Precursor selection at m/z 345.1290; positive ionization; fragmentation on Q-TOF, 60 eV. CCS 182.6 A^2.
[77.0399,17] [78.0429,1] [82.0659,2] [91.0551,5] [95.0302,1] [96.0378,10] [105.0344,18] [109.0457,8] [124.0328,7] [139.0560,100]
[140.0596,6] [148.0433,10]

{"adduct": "[M+H]+", "formula": "C15H21FN2O4S", "fragments": "148.0433 C5H10NO2S+, 139.0560 C8H8FO+, 124.0328 C7H5FO+, 109.0457 C7H6F+, 96.0378 C6H5F+", "smiles": "COc1ccc(CN(C)C(=O)CN2CCS(=O)(=O)CC2)cc1F"}
